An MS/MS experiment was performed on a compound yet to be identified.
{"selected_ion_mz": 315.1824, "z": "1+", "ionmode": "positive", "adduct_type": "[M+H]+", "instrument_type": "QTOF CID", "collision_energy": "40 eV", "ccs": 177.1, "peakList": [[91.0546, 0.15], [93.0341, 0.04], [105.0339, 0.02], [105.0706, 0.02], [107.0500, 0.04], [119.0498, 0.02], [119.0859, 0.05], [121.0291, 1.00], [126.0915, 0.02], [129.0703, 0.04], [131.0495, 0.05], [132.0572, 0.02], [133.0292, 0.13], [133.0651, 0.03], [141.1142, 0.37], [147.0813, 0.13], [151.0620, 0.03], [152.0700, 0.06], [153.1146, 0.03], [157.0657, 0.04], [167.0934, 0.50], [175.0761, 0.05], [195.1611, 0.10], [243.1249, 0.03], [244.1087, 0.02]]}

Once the [M+H]+ adduct is accounted for, M = 315.1824 - 1.0073 = 314.1751 Da.
Accurate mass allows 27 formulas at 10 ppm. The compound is C17H22N4O2 (+2.7 ppm, 9 rings plus double bonds).
Here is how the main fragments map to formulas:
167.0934 C7H11N4O+, loss of C10H12O
147.0813 C10H11O+, loss of C7H12N4O
141.1142 C6H13N4+, loss of C11H10O2
133.0292 C8H5O2+, loss of C9H18N4
131.0495 C9H7O+, loss of C8H16N4O
121.0291 C7H5O2+, loss of C10H18N4
91.0546 C7H7+, loss of C10H16N4O2
Observed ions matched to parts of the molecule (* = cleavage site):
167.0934 *C(=O)Nc1nc(C(C)C)nn1C
147.0813 *c1ccccc1OC1CCC1
141.1142 *Nc1nc(C(C)C)nn1C
121.0291 *Oc1ccccc1C(*)=O
In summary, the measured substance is CC(C)c1nc(NC(=O)c2ccccc2OC2CCC2)n(C)n1, of composition C17H22N4O2.
